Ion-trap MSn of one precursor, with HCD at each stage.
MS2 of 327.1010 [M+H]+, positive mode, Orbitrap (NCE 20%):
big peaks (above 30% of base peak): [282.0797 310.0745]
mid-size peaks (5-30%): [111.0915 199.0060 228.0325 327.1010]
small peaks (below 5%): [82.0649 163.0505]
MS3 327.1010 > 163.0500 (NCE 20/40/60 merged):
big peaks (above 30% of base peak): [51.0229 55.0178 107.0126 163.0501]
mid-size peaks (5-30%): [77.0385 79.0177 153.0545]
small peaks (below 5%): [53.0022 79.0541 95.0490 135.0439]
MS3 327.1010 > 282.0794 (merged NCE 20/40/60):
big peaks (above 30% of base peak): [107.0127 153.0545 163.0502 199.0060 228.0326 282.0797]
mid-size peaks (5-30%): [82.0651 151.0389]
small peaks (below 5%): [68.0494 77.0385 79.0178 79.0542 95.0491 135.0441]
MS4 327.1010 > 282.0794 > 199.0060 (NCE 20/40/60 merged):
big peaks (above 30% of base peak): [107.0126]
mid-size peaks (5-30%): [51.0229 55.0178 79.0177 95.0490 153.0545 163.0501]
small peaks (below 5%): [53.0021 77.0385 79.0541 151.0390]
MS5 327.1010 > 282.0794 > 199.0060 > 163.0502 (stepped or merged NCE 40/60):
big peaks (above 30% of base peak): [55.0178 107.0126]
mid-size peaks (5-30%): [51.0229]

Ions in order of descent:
C14H19N2O5S+ -(CH3NO)-> C13H16NO4S+ -(C5H9N)-> C8H7O4S+
{"formula": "C14H18N2O5S", "smiles": "NC(=O)C1CCN(S(=O)(=O)c2ccc3c(c2)OCCO3)CC1", "name": "1-(2,3-dihydro-1,4-benzodioxin-6-ylsulfonyl)piperidine-4-carboxamide"}
